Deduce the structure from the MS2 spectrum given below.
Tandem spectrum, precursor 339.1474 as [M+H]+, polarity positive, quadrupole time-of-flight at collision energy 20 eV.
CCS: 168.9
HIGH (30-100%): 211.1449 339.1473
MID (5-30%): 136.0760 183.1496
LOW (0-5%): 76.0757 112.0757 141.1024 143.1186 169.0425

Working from [M+H]+: M = 339.1474 - 1.0073 = 338.1401 Da.
52 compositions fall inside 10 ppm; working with C17H23ClN2O3 (+1.2 ppm; RDBE 7).
With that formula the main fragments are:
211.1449 C11H19N2O2+, loss of C6H5ClO
183.1496 C10H19N2O+, loss of C7H5ClO2
136.0760 C8H10NO+, loss of C9H14ClNO2
Cleaved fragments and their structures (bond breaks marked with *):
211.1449 *C(C)(C)C(=O)N1CC2OCCN(C)C2C1
The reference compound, CN1CCOC2CN(C(=O)C(C)(C)Oc3ccc(Cl)cc3)CC21, has the formula C17H23ClN2O3.
